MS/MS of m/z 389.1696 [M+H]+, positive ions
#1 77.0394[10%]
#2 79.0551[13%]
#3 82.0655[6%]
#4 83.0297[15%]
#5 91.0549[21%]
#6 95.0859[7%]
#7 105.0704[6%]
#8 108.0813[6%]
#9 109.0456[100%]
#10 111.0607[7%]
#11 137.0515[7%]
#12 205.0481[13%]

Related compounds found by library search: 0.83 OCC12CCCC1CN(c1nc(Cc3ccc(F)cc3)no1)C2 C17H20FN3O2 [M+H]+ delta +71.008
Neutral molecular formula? C18H23F3N2O4
Annotated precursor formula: C18H24F3N2O4+
Annotated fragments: 205.0481 C9H8F3O2+; 105.0704 C8H9+; 95.0859 C7H11+
Which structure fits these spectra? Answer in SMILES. COc1cccc(OC(F)(F)F)c1CNC(=O)N1CCC(O)(C2CC2)CC1
Instrument: Bruker timsTOF Pro 2
Energy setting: 60 eV
Collision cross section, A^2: 186.1
